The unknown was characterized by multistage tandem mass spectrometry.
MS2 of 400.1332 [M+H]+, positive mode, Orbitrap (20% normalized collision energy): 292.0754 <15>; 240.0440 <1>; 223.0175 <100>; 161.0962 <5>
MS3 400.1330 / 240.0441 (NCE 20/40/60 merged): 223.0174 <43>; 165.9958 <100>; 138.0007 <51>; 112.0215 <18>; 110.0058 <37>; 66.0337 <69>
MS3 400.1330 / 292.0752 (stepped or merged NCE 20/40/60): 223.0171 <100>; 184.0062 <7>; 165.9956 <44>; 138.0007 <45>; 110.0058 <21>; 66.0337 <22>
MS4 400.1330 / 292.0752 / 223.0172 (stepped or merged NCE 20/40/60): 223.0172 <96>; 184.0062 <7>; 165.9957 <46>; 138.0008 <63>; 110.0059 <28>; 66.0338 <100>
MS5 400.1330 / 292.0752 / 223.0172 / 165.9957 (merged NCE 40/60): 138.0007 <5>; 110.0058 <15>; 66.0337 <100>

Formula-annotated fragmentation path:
C20H22N3O4S+, minus C11H12O gives C9H10N3O3S+
C20H22N3O4S+, minus C7H8O gives C13H14N3O3S+, minus C4H7N gives C9H7N2O3S+, minus C2H3NO gives C7H4NO2S+
{"formula": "C20H21N3O4S", "smiles": "COc1ccc(C2CCCN2C(=O)c2cc3c(=O)n(C)c(=O)n(C)c3s2)cc1"}
